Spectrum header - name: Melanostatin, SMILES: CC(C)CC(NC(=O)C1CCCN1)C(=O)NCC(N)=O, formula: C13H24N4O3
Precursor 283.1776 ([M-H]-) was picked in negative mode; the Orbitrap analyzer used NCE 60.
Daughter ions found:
```text
41.9981 (1.00),
73.0403 (0.51),
82.0658 (0.11),
108.0322 (0.12),
113.0717 (0.22)
```
